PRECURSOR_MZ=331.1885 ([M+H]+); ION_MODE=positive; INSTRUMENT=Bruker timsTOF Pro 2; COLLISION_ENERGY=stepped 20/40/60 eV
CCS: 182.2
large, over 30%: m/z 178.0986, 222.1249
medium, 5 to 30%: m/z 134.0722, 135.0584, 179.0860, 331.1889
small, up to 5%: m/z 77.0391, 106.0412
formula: C16H22N6O2
smiles: CC1Cc2c(C(=O)NCCn3cnnc3C3CC3)n[nH]c2C(C)O1
